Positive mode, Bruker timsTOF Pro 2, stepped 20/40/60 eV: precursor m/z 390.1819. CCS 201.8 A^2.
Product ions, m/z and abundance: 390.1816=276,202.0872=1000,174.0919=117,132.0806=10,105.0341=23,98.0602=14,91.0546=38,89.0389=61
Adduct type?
[M+H]+
What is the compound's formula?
C23H23N3O3
Which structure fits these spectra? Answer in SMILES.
O=C1CCCN1Cc1ccc(C(=O)N2CCC3(C2)C(=O)Nc2ccccc23)cc1
